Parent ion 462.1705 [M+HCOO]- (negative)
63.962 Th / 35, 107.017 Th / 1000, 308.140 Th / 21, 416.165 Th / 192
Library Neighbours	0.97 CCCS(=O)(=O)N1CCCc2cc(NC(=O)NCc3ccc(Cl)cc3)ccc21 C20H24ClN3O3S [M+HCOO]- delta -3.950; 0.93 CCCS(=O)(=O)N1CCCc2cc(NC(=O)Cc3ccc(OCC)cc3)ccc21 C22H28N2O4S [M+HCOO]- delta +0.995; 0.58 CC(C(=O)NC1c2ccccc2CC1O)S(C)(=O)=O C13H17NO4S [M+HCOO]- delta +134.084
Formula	C21H27N3O4S
Smiles	CCCS(=O)(=O)N1CCCc2cc(NC(=O)Nc3ccccc3OCC)ccc21
Instrument	Orbitrap ID-X
Collision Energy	NCE 15
